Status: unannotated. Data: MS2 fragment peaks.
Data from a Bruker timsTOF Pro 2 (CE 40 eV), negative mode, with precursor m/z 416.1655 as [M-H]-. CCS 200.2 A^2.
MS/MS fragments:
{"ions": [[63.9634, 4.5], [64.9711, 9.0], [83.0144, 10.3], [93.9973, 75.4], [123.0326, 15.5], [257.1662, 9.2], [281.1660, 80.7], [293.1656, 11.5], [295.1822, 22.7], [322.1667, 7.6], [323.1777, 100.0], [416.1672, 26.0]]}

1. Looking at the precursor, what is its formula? C21H26N3O4S-
2. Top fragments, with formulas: 323.1777 C20H23N2O2-; 281.1660 C18H21N2O-; 93.9973 CH4NO2S-
3. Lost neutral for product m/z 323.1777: CH3NO2S
4. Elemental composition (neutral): C21H27N3O4S
5. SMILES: CNS(=O)(=O)c1cc(C(=O)N2Cc3ccccc3C3(CCN(C)CC3)C2)c(C)o1
